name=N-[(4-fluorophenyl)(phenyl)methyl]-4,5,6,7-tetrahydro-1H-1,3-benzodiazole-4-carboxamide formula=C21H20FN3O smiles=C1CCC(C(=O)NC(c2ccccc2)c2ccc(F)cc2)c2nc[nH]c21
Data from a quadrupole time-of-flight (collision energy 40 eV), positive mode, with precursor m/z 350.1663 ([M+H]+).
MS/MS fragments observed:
185.0766 100 C13H10F+
165.0704 61 C13H9+
183.0610 10 C13H8F+
170.0529 3
CCS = 191.9
